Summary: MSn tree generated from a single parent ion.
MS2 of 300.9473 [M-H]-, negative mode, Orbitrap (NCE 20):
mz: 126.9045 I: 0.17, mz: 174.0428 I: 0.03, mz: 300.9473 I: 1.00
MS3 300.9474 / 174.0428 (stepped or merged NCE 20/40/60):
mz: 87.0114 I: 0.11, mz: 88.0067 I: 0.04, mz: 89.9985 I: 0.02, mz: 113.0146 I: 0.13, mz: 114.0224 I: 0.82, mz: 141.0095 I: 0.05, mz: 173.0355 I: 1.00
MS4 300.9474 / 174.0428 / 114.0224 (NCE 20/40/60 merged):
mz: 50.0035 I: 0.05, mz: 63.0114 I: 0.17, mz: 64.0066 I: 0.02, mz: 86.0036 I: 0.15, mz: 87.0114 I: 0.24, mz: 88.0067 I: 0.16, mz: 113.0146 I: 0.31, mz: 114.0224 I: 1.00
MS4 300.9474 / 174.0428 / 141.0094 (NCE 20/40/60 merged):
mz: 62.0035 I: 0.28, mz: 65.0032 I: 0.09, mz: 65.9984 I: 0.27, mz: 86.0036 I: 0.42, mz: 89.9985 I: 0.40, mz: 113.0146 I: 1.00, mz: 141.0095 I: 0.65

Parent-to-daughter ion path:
C9H6IN2O2-, minus I gives C9H6N2O2-, minus C2H4O2 gives C7H2N2-
C9H6IN2O2-, minus I gives C9H6N2O2-, minus CH5O gives C8HN2O-
Provide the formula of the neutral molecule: C9H7IN2O2. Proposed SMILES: COC(=O)c1ccc2c(I)[nH]nc2c1.
